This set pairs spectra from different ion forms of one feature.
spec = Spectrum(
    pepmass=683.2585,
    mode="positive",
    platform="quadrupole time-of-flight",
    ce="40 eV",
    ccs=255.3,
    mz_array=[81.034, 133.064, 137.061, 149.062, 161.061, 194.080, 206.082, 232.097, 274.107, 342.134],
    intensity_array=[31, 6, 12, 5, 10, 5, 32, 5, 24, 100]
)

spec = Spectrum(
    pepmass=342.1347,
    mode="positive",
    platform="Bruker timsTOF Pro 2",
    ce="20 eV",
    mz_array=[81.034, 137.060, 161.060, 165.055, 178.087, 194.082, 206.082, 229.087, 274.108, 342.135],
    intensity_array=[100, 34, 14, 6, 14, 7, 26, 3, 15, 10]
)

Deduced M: 341.1256 from 683.2585 as [2M+H]+, 341.1274 from 342.1347 as [M+H]+.
Formula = C19H19NO5
Fragments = from the [M+H]+ precursor, 274.108 C15H16NO4+, 206.082 C11H12NO3+, 178.087 C10H12NO2+, 137.060 C8H9O2+, 81.034 C5H5O+
Smiles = COc1ccc(OCC(=O)N(Cc2ccco2)Cc2ccco2)cc1
